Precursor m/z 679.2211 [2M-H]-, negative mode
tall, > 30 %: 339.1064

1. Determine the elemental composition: C15H15F3N4O2
2. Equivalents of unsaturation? 9
3. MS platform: Bruker timsTOF Pro 2
4. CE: 40 eV
5. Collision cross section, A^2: 255.2
